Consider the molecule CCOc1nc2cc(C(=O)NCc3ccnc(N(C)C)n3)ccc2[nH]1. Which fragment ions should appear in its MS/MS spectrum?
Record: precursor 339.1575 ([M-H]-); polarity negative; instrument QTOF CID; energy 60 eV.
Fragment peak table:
132.0330: 100
133.0403: 75 = C7H5N2O-
131.0255: 14 = C7H3N2O-
146.0368: 8 = C7H4N3O-
158.0363: 8 = C8H4N3O-
277.0846: 4 = C14H9N6O-
161.0369: 3 = C8H5N2O2-
295.0925: 3 = C14H11N6O2-
160.0284: 2
Ion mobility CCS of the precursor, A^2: 260.4
